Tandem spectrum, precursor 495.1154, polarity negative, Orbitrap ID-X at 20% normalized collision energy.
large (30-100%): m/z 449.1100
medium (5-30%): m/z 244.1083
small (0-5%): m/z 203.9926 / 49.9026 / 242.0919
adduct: [M+HCOO]-
formula: C20H20F2N4O4S
name: N-[(2,5-DIFLUOROPHENYL)METHYL]-2-METHYL-5-[4-(PYRROLIDINE-1-CARBONYL)-1H-PYRAZOL-5-YL]FURAN-3-SULFONAMIDE
smiles: Cc1oc(-c2[nH]ncc2C(=O)N2CCCC2)cc1S(=O)(=O)NCc1cc(F)ccc1F
